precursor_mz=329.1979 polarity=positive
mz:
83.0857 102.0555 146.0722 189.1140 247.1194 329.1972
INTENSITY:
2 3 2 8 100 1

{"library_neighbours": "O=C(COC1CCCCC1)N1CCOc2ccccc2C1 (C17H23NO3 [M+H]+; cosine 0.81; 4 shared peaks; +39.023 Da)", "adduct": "[M+H]+", "formula": "C18H24N4O2", "fragments": "247.1194 C12H15N4O2+; 189.1140 C10H13N4+", "smiles": "N#Cc1ccc(N2CCN(C(=O)COC3CCCCC3)CC2)nc1", "instrument": "Bruker timsTOF Pro 2", "collision_energy": "20 eV", "ccs": "189.8"}
